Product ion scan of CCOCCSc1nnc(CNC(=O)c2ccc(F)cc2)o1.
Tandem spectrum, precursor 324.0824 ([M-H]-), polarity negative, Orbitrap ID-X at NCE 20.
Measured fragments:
266.0722 5
173.0380 67
141.0104 6
105.0373 22
41.9980 100
